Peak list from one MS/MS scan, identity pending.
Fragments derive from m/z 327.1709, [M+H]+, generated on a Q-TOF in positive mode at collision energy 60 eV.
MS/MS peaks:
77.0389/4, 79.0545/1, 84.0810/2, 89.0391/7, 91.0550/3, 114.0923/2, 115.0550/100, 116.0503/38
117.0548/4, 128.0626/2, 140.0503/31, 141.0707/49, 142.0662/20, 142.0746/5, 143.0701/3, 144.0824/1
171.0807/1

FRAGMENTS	142.0662 C10H8N+, 140.0503 C10H6N+, 116.0503 C8H6N+, 115.0550 C9H7+, 91.0550 C7H7+, 89.0391 C7H5+, 77.0389 C6H5+
FORMULA	C19H22N2O3
SMILES	N#Cc1cccc(C2(C(=O)NC3CC(O)C34CCOCC4)CC2)c1
